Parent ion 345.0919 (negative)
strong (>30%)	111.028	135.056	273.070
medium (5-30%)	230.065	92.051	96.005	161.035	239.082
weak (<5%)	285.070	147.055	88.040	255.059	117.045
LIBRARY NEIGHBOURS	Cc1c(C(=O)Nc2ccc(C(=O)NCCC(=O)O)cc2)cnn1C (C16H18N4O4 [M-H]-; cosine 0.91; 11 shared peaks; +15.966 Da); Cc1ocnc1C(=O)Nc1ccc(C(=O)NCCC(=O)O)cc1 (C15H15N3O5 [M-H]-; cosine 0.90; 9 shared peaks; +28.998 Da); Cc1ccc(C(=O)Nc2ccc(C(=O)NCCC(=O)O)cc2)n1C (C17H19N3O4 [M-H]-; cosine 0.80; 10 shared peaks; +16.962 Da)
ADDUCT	[M-H]-
CANDIDATE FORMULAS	C17H15F5O2 (-0.1 ppm), C17H18N2O4S (+1.3 ppm), C13H18N2O9 (-5.9 ppm), C13H11F5N6 (+7.6 ppm); 93 CHNOPSFCl formulas within 10 ppm
FORMULA	C17H18N2O4S
PRECURSOR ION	C17H17N2O4S-
FRAGMENTS	273.070 C14H13N2O2S-, 135.056 C7H7N2O-, 111.028 C6H7S-
NAME	3-{[4-(2,5-dimethylthiophene-3-amido)phenyl]formamido}propanoic acid
SMILES	Cc1cc(C(=O)Nc2ccc(C(=O)NCCC(=O)O)cc2)c(C)s1
INSTRUMENT	Bruker timsTOF Pro 2
COLLISION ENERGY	40 eV
CCS	194.9
